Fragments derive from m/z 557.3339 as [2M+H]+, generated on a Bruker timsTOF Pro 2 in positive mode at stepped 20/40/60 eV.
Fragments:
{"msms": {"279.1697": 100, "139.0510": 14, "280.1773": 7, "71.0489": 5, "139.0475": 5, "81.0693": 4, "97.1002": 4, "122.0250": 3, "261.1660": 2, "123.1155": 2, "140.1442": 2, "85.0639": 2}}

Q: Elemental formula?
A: C15H22N2O3
Q: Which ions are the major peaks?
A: 279.1697 C15H23N2O3+; 139.0510 C6H7N2O2+; 71.0489 C4H7O+
Q: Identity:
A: N-[2-(2-methylpropyl)oxan-3-yl]-2-oxo-1,2-dihydropyridine-4-carboxamide
Q: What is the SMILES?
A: CC(C)CC1OCCCC1NC(=O)c1cc[nH]c(=O)c1
